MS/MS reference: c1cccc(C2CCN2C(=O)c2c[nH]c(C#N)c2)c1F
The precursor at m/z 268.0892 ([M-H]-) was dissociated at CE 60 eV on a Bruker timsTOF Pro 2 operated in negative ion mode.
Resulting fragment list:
strong (>30%): 90.022 116.025
medium (5-30%): 118.017 89.014 119.024
